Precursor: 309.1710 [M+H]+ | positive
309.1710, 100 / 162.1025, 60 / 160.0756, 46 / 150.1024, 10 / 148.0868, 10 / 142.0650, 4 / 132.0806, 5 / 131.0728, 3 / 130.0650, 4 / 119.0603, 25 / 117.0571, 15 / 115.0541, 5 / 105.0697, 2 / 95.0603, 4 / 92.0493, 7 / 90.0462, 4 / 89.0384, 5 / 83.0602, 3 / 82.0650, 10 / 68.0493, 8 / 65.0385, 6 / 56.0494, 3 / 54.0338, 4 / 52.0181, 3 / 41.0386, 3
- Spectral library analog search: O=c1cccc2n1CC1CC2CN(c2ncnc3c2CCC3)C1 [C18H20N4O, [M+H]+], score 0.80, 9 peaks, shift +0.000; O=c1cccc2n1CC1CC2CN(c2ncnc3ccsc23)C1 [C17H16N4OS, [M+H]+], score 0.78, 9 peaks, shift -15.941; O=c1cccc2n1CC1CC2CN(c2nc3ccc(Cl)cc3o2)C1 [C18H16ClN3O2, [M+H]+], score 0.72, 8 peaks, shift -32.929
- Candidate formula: C18H20N4O
- For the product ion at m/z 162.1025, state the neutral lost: C9H9NO
- Index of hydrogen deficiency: 11
- Translate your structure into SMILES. C1CC1c1nccc(N2CC3CC(C2)c2cccc(=O)n2C3)n1
- Instrument: Orbitrap ID-X, MSn scans merged into one pseudo-MS2
- Energy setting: NCE 20/40/60 merged
